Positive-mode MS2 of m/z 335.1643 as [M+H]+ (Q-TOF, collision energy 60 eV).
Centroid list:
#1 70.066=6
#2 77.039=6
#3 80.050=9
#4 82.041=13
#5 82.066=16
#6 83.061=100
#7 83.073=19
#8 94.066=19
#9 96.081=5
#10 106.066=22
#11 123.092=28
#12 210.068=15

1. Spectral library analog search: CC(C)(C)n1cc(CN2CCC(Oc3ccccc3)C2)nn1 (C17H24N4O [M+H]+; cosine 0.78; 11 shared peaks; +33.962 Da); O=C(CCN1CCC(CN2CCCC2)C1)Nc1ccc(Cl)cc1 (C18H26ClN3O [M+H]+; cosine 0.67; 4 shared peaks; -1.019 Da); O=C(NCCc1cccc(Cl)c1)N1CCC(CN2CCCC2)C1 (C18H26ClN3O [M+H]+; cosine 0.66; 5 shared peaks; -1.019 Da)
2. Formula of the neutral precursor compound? C17H23ClN4O
3. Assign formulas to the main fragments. 210.068 C11H13ClNO+, 123.092 C7H11N2+, 83.073 C5H9N+, 82.066 C5H8N+, 82.041 C3H4N3+
4. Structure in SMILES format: C1CC(Oc2ccccc2Cl)CN1Cc1cn(C(C)(C)C)nn1
